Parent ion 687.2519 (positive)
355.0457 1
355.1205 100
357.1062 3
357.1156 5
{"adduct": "[2M+Na]+", "formula": "C16H20N4O2S", "instrument": "Bruker timsTOF Pro 2", "collision_energy": "40 eV", "ccs": "243.4"}
